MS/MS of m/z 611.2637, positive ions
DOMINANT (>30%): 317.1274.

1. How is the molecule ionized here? [2M+Na]+
2. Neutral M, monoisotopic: 294.1368
3. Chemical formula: C18H18N2O2
4. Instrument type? Bruker timsTOF Pro 2
5. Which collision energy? 60 eV
6. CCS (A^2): 247.7
